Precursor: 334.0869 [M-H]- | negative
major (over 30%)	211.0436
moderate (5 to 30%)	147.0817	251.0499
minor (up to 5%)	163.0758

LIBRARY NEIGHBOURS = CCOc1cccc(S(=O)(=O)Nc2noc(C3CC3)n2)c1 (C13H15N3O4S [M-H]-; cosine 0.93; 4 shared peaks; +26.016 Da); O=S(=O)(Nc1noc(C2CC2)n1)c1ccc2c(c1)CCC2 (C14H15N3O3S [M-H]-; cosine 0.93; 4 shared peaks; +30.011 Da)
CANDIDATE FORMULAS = C15H17N3O4S (+0.6 ppm), C15H15ClFN5O (-2.2 ppm), C11H21F3NO3PS (+3.0 ppm); 75 CHNOPSFCl formulas within 10 ppm
FORMULA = C15H17N3O4S
FRAGMENTS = 211.0436 C10H11O3S-; 147.0817 C10H11O-
SMILES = c1(S(=O)(=O)Nc2noc(C3CC3)n2)ccc2c(c1)CC(C)(C)O2
INSTRUMENT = Bruker timsTOF Pro 2
COLLISION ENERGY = 40 eV
CCS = 184.1
